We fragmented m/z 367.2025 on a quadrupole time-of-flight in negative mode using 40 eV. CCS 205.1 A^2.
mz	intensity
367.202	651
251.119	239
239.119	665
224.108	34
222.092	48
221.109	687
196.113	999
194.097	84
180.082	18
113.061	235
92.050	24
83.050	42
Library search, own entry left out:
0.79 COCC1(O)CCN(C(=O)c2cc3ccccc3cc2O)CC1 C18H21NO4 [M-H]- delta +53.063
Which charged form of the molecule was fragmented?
[M-H]-
Formulas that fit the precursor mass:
C22H28N2O3 (-0.6 ppm), C16H34Cl2N4O (-3.2 ppm), C14H29FN4O6 (+7.2 ppm); 47 CHNOPSFCl formulas within 10 ppm
Molecular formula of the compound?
C22H28N2O3
Which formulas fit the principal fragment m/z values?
239.119 C15H15N2O-; 221.109 C15H13N2-; 196.113 C14H14N-
Candidate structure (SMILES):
Cc1cccc(Nc2ccccc2C(=O)NCC2(CO)CCOCC2)c1C
